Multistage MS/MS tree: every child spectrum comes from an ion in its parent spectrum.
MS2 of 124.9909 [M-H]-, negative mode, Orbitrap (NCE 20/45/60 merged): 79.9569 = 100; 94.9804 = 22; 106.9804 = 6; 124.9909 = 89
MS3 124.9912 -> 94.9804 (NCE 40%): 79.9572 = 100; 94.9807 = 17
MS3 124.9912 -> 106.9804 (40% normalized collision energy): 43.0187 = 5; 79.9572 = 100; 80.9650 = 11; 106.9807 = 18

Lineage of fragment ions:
C2H5O4S- -(CH2O)-> CH3O3S-
C2H5O4S- -(H2O)-> C2H3O3S-
Neutral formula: C2H6O4S. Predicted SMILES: OCCS(=O)(=O)O. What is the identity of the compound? Isethionic acid.
